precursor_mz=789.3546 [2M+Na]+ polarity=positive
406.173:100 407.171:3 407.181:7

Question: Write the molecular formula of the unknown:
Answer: C19H24F3N3O2
Question: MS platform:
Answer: Bruker timsTOF Pro 2
Question: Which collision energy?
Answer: 60 eV
Question: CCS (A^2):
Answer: 267.4
